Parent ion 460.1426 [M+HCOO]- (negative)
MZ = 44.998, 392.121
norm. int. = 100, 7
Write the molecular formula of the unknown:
C17H26ClN5O3S
Formula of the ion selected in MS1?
C18H27ClN5O5S-
Best-matching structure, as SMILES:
CN(c1ncc(Cl)cn1)C1CCN(C(=O)C2CCN(S(C)(=O)=O)CC2)CC1
Which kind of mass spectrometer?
Orbitrap ID-X
CE:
15% (normalized)
